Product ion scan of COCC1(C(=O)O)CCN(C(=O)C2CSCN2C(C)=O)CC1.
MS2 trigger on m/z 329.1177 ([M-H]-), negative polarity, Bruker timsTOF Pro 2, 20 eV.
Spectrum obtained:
138.092 5 C8H12NO-
156.011 4 C6H6NO2S-
165.103 4 C9H13N2O-
172.097 3 C8H14NO3-
182.065 16 C9H12NOS-
207.114 100 C11H15N2O2-
211.091 6 C10H15N2OS-
283.131 14 C13H19N2O5-
329.119 79 C14H21N2O5S-
Collision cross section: 178.5
